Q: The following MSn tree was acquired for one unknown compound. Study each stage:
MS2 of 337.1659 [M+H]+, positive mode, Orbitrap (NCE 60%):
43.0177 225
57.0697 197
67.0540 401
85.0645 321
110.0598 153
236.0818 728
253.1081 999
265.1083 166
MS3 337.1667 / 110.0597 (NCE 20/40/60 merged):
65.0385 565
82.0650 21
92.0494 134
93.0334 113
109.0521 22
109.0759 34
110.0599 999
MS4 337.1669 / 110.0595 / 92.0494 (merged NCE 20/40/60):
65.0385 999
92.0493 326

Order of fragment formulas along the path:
C19H21N4O2+, minus C13H13N3O gives C6H8NO+, minus H2O gives C6H6N+
formula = C19H20N4O2
name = GNF-Pf-2034
smiles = N(c1cccc(O)c1)c1nc(NCC2CCCO2)c2ccccc2n1
